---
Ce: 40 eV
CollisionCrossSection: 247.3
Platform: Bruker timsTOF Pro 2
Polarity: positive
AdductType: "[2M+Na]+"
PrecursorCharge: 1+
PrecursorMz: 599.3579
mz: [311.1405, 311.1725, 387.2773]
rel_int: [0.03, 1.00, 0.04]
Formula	C17H24N2O2
Fragments	311.1725 C17H24N2NaO2+
